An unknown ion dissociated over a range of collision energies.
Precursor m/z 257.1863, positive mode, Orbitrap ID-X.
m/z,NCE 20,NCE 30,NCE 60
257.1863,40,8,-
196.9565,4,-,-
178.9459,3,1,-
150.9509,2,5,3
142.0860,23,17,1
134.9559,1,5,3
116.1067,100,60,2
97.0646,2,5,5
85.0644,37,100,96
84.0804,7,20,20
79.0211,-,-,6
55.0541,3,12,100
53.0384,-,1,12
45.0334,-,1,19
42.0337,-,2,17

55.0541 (C4H7+) becomes the base peak at high energy, while 116.1067 (C6H14NO+) holds that role at low energy.
ADDUCT	[M+H]+
FRAGMENTS	142.0860 C7H12NO2+; 116.1067 C6H14NO+; 85.0644 C5H9O+; 84.0804 C5H10N+; 55.0541 C4H7+; 53.0384 C4H5+; 45.0334 C2H5O+; 42.0337 C2H4N+
FORMULA	C13H24N2O3
SMILES	COC1CC(N(C)C(=O)NCC2CCCOC2)C1
